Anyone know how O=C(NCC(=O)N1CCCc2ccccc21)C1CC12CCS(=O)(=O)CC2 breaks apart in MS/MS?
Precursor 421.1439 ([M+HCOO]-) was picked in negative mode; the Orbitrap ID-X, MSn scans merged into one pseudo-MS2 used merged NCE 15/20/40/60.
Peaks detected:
> 30 % | 44.9979, 63.9623 [O2S-], 242.0491 [C10H12NO4S-], 375.1384 [C19H23N2O4S-]
5–30 % | 64.9701 [HO2S-], 132.0819 [C9H10N-], 178.0873 [C10H12NO2-]
≤ 5 % | 41.9983 [CNO-], 98.0247 [C4H4NO2-], 107.0503 [C7H7O-], 130.0662 [C9H8N-], 421.1446
